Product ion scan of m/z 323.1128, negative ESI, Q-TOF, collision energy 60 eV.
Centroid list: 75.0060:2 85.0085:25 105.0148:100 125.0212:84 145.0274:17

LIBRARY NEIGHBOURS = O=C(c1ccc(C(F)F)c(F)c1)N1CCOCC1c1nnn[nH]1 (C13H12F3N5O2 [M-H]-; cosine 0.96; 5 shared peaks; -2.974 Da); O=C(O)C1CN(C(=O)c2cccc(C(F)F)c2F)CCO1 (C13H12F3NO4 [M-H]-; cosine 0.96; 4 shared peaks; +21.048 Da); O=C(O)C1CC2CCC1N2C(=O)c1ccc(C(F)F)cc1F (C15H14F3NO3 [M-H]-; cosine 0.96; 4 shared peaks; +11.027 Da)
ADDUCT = [M-H]-
FORMULA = C15H15F3N4O
FRAGMENTS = 145.0274 C7H4F3-; 125.0212 C7H3F2-; 105.0148 C7H2F-
SMILES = n1nc(C(C)NC(=O)c2ccc(C(F)F)c(F)c2)n2c1CCC2
